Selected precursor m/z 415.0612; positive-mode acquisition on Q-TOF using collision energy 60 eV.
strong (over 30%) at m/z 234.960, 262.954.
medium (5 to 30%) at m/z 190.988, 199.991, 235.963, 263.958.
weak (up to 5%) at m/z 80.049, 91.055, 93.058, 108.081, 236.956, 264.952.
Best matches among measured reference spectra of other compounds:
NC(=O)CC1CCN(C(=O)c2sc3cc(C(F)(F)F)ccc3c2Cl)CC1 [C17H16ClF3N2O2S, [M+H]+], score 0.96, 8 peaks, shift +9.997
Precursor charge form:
[M+H]+
Chemical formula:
C17H14ClF3N4OS
Compound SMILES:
O=C(c1sc2cc(C(F)(F)F)ccc2c1Cl)N1CCCC(c2c[nH]nn2)C1
Proper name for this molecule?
1-[3-chloro-6-(trifluoromethyl)-1-benzothiophene-2-carbonyl]-3-(1H-1,2,3-triazol-4-yl)piperidine
